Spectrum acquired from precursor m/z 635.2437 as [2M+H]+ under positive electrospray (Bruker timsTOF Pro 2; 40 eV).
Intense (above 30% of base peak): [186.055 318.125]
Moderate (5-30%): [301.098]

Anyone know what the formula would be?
C16H16FN3O3
Fragment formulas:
318.125 C16H17FN3O3+, 186.055 C11H8NO2+
Q: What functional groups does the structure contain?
amide; benzene ring; pyridine; pyrrolidine
Output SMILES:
O=C(c1cn(C)c(=O)c2ccccc12)N1CC(F)CC1C(N)=O
